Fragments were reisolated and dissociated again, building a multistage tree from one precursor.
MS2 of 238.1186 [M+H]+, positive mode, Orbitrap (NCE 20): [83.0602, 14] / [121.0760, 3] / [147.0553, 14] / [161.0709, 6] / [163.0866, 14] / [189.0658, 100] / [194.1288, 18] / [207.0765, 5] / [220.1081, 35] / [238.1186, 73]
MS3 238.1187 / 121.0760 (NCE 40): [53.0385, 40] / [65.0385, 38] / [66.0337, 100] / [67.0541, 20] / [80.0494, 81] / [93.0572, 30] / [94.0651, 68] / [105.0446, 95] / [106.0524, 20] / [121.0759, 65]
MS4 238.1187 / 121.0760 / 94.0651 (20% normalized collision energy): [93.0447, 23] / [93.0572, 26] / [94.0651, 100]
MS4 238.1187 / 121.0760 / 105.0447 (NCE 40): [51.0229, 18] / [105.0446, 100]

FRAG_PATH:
C11H16N3O3+, minus C4H7NO3 gives C7H9N2+, minus CHN gives C6H8N+
C11H16N3O3+, minus C4H7NO3 gives C7H9N2+, minus CH4 gives C6H5N2+
formula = C11H15N3O3
smiles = n1ccc(C2C(C(=O)O)CCC(=O)N2C)n1C
